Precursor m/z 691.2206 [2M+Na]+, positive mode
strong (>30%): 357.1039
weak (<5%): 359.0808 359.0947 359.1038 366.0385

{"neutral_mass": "334.1151", "formula": "C17H19FN2O2S", "instrument": "Bruker timsTOF Pro 2", "collision_energy": "40 eV", "ccs": "248.5"}
